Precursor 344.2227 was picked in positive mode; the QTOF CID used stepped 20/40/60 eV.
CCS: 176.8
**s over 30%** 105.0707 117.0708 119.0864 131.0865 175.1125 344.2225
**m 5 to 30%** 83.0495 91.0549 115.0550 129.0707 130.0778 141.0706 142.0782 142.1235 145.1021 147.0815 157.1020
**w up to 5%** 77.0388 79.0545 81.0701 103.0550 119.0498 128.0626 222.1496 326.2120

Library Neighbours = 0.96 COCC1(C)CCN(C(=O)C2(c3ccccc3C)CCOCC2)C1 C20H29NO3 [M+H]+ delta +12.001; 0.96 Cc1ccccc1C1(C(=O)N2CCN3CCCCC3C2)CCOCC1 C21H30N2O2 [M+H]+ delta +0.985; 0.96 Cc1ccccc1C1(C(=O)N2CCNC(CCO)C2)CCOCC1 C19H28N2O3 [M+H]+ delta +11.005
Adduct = [M+H]+
Neutral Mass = 343.2147
Formula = C21H29NO3
Smiles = Cc1ccccc1C1(C(=O)N2CCOC(C3CCC3)C2)CCOCC1
